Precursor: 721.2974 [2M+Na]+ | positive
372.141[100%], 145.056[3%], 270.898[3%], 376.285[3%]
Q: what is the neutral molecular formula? C19H19N5O2. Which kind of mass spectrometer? Bruker timsTOF Pro 2. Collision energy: 20 eV. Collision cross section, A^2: 263.0.
